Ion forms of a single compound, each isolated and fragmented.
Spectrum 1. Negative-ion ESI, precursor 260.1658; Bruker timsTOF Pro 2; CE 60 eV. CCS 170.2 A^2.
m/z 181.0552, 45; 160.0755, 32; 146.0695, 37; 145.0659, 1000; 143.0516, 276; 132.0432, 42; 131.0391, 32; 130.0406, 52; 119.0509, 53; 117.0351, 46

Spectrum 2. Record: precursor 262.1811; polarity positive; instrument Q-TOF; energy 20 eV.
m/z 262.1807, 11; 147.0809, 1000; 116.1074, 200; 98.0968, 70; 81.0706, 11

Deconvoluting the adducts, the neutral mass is 261.1731 from 260.1658 as [M-H]-; 261.1738 from 262.1811 as [M+H]+.
- What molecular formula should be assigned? C16H23NO2
- Note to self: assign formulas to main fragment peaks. from the [M-H]- precursor, 160.0755 C10H10NO-, 145.0659 C10H9O-, 143.0516 C10H7O-, 119.0509 C8H7O-, 117.0351 C8H5O-
- SMILES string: c1c(O)ccc2c1C(NC1CCCCC1O)CCC2
